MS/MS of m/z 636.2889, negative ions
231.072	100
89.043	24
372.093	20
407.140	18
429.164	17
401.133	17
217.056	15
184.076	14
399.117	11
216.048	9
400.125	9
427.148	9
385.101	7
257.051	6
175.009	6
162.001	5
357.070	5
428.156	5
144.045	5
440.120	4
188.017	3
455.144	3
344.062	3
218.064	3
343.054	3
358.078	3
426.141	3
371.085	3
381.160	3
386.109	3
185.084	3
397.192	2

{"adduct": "[M-H]-", "formula": "C38H43N3O4S", "fragments": "429.164 C26H25N2O2S-; 428.156 C26H24N2O2S-; 427.148 C26H23N2O2S-; 89.043 C4H9S-", "rdbe": "19", "class": "Phenylpyridines", "smiles": "C(=O)(O)C(C)(C)Cc1c(SC(C)(C)C)c2cc(OCc3ccc(C)cn3)ccc2n1Cc1ccc(-c2ccc(OCC)nc2)cc1", "name": "Fiboflapon", "instrument": "Orbitrap ID-X", "collision_energy": "NCE 60"}
